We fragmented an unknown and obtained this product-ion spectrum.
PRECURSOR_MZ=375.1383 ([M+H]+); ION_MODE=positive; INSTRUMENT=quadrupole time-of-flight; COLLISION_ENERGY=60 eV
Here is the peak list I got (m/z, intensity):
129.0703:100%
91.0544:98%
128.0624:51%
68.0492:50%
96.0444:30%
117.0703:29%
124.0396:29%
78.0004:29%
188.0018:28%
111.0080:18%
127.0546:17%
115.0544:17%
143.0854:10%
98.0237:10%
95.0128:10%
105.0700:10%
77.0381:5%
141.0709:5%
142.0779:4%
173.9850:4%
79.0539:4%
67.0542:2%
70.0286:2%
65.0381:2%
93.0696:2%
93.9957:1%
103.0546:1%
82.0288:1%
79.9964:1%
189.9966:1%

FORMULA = C19H22N2O4S
SMILES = CNS(=O)(=O)c1ccc(C(=O)N2CC3CCCCC32c2ccccc2)o1
NAME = N-methyl-5-{6-phenyl-7-azabicyclo[4.2.0]octane-7-carbonyl}furan-2-sulfonamide
